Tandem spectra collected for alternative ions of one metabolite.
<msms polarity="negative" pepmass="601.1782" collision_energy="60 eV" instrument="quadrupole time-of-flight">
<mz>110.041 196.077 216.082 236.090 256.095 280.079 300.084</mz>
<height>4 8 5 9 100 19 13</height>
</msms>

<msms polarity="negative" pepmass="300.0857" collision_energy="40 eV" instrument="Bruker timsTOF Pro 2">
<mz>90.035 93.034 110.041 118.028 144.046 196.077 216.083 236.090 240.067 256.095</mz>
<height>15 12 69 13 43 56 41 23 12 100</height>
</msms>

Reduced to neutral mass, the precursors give 301.0927 from 601.1782 as [2M-H]-, 301.0930 from 300.0857 as [M-H]-.
1. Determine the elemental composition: C14H14F3NO3
2. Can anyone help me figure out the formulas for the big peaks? from the [2M-H]- precursor, 280.079 C14H12F2NO3-, 256.095 C13H13F3NO-, 236.090 C13H12F2NO-, 110.041 C6H5FN-
3. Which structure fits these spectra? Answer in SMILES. O=C(O)c1ccc(F)c(NC(=O)C2CCC(F)(F)CC2)c1
4. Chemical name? 3-(4,4-difluorocyclohexaneamido)-4-fluorobenzoic acid
